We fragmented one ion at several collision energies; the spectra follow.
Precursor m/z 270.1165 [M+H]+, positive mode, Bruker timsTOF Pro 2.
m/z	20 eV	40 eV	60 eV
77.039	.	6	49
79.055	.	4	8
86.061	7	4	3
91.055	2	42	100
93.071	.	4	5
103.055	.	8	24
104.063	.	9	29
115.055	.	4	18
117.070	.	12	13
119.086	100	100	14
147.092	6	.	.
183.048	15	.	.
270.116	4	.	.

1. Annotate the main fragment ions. 183.048 C9H11O2S+, 119.086 C9H11+, 117.070 C9H9+, 104.063 C8H8+, 103.055 C8H7+, 77.039 C6H5+
2. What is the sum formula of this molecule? C13H19NO3S
3. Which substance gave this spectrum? 4-(2,4,6-trimethylbenzenesulfonyl)morpholine
4. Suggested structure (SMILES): Cc1cc(C)c(S(=O)(=O)N2CCOCC2)c(C)c1
